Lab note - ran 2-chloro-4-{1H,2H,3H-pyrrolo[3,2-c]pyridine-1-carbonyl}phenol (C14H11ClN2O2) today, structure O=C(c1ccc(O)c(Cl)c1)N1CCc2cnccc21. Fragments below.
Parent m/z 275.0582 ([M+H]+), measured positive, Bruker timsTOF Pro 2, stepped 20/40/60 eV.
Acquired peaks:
# MZ	norm. int.	Annotation
72.9849	10
91.0184	3	C6H3O+
99.0002	38	C5H4Cl+
119.0610	4	C7H7N2+
121.0767	69	C7H9N2+
126.9951	19	C6H4ClO+
154.9907	100	C7H4ClO2+
275.0588	98	C14H12ClN2O2+
